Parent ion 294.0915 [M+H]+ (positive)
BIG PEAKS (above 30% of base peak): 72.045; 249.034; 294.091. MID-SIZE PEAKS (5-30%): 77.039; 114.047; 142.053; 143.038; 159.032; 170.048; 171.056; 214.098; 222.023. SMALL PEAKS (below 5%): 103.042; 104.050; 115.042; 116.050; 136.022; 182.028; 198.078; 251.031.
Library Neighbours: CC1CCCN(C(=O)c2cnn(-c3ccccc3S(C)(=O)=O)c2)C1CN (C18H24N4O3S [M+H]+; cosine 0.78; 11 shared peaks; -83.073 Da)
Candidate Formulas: C13H15N3O3S (+2.8 ppm), C11H20NO4PS (-2.9 ppm), C12H20ClNO3S (-3.5 ppm), C9H19F3NO2PS (+5.5 ppm); 43 CHNOPSFCl formulas within 10 ppm
Formula: C13H15N3O3S
Precursor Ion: C13H16N3O3S+
Fragments: 249.034 C11H9N2O3S+, 214.098 C12H12N3O+, 171.056 C10H7N2O+, 170.048 C10H6N2O+, 77.039 C6H5+, 72.045 C3H6NO+
Neutral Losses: C2H7N (dimethylamine or ethylamine) to 249.034
Diagnostic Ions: 77.039 = phenyl
Rdbe: 8
Groups: amide; sulfone; benzene ring; pyrazole
Smiles: CN(C)C(=O)c1cnn(-c2ccccc2S(C)(=O)=O)c1
Name: 1-(2-methanesulfonylphenyl)-N,N-dimethyl-1H-pyrazole-4-carboxamide
Instrument: Bruker timsTOF Pro 2
Collision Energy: stepped 20/40/60 eV
Ccs: 162.0
